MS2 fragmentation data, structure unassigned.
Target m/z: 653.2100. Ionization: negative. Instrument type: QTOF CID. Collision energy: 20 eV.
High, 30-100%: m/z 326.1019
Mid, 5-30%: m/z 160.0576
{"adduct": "[2M-H]-", "neutral_mass": "327.1082", "precursor_ion": "C32H31F6N2O6-", "fragments": "160.0576 C7H8F2NO-", "formula": "C16H16F3NO3", "rdbe": "8", "groups": "carboxylic acid; amide; benzene ring; aryl fluoride", "name": "3-({1,1-difluorospiro[2.3]hexan-5-yl}formamido)-2-(4-fluorophenyl)propanoic acid", "smiles": "O=C(NCC(C(=O)O)c1ccc(F)cc1)C1CC2(C1)CC2(F)F"}
